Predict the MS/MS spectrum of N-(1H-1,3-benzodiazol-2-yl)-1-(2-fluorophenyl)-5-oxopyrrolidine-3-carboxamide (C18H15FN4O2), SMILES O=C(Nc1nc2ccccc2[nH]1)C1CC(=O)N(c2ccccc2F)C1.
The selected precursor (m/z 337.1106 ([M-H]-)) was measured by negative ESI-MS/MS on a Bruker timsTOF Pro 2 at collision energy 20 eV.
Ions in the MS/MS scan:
DOMINANT	132.057 [C7H6N3-]; 214.063 [C11H8N3O2-]; 337.111 [C18H14FN4O2-]
INTERMEDIATE	204.047 [C11H7FNO2-]; 226.062 [C12H8N3O2-]
MINOR	144.057 [C8H6N3-]; 170.072 [C10H8N3-]
CCS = 184.7
